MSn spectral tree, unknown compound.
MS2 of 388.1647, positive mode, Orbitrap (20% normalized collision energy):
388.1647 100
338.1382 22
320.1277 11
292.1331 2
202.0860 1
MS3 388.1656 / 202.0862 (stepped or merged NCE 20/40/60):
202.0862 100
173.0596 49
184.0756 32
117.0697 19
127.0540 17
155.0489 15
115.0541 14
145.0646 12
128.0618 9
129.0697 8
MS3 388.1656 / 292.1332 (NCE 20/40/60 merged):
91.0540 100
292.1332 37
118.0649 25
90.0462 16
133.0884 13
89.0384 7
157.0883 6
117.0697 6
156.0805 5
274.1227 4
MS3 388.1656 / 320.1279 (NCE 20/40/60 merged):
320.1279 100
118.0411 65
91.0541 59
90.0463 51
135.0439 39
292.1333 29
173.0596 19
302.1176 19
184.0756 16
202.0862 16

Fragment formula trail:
C23H22N3O3+, minus C11H10N2O gives C12H12NO2+
C23H22N3O3+, minus C4H4N2O gives C19H18NO2+
C23H22N3O3+, minus C3H4N2 gives C20H18NO3+
- How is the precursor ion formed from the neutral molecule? [M+H]+
- Composition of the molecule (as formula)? C23H21N3O3
- Canonical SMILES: O=C1OC2(CCCN(C(=O)c3ccc(Cn4ccnc4)cc3)C2)c2ccccc21
